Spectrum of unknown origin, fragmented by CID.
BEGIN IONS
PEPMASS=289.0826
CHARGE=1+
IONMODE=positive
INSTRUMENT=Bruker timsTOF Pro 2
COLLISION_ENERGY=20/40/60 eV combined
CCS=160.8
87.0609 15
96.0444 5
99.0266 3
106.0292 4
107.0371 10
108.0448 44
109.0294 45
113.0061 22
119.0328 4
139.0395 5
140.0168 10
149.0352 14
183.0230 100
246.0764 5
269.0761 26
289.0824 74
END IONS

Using [M+H]+, the arithmetic 289.0826 - 1.0073 gives 288.0753 Da for M.
At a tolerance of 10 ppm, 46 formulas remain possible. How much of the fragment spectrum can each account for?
C12H14F2N2O2S +3.2 ppm, 100%
C9H13ClF4N4 -4.0 ppm, 87%
C12H9FN6O2 -6.2 ppm, 89%
For C12H14F2N2O2S, m/z 99.0266 corresponds to C5H7S+; C12H9FN6O2 offers no such fragment.
Preferred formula C12H14F2N2O2S -- +3.2 ppm, RDBE 6, strongest fragment support.
Going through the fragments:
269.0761 C12H14FN2O2S+, loss of hydrogen fluoride (FH)
183.0230 C7H7N2O2S+, loss of C5H8F2
149.0352 C7H5N2O2+, loss of C5H10F2S
139.0395 C5H9F2S+, loss of C7H6N2O2
119.0328 C5H8FS+, loss of C7H7FN2O2
87.0609 C5H8F+, loss of C7H7FN2O2S
The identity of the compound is CCC(F)(F)CCSc1nnc(-c2ccoc2C)o1, formula C12H14F2N2O2S.
Some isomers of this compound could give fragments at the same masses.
